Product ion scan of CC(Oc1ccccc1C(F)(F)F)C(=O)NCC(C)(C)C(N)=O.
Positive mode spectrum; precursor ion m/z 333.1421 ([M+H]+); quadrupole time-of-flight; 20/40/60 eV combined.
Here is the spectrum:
Major [> 30 %] at m/z 316.1161 [C15H17F3NO3+] / 288.1210 [C14H17F3NO2+] / 143.0309 / 268.1147 [C14H16F2NO2+] / 220.1138 / 189.0529 [C9H8F3O+].
Moderate [5–30 %] at m/z 98.0967 [C6H12N+] / 146.0606 / 149.0403 / 200.1076 / 72.0810 [C4H10N+] / 95.0297 / 112.0762 [C6H10NO+] / 169.0462 [C9H7F2O+] / 240.1193 [C13H16F2NO+] / 127.0997 [C7H13NO+].
CCS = 169.9
